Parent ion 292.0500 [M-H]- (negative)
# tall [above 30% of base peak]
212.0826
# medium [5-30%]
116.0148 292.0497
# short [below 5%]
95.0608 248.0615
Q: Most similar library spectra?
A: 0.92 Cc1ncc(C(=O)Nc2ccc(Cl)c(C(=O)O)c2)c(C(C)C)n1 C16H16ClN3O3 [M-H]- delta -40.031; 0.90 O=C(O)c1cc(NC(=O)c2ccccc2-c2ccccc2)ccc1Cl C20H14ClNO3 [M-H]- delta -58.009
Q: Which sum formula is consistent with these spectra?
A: C13H12ClN3O3
Q: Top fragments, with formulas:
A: 248.0615 C12H11ClN3O-; 212.0826 C12H10N3O-; 116.0148 C7H2NO-
Q: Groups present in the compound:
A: carboxylic acid, amide, benzene ring, pyrazole, aryl chloride
Q: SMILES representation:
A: c1c(NC(=O)c2cc(C)nn2C)ccc(Cl)c1C(=O)O
Q: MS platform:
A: Bruker timsTOF Pro 2
Q: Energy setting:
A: 20/40/60 eV combined
Q: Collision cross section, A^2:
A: 175.3
